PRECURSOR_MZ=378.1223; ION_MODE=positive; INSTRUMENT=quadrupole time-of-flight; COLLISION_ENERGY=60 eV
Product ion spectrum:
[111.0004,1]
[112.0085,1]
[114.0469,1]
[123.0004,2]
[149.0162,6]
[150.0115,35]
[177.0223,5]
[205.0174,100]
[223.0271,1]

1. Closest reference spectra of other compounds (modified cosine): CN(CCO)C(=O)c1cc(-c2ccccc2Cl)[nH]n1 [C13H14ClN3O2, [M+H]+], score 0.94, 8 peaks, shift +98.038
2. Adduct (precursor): [M+H]+
3. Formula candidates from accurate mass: C18H20ClN3O4 (+2.1 ppm), C13H25F2NO5S2 (+2.1 ppm), C10H25Cl2N7O2S (-4.6 ppm), C12H20F4N3O4P (+6.0 ppm), C15H21ClF5NO2 (-8.2 ppm); 118 CHNOPSFCl formulas within 10 ppm
4. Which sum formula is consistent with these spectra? C18H20ClN3O4
5. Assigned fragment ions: 205.0174 C10H6ClN2O+, 177.0223 C9H6ClN2+
6. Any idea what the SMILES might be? O=C(O)CCN(C(=O)c1cc(-c2ccc(Cl)cc2)n[nH]1)C1CCOCC1
